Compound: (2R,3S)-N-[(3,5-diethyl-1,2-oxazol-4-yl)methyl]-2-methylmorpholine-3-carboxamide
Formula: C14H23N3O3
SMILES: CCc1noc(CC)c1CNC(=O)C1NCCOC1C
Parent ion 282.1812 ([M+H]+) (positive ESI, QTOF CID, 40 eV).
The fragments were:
abundant [30-100%]: 100.076 [C5H10NO+], 110.061 [C6H8NO+]. less abundant [5-30%]: 80.051 [C5H6N+], 82.066 [C5H8N+], 138.092 [C8H12NO+]. low abundance [0-5%]: 72.082 [C4H10N+], 126.092 [C7H12NO+].
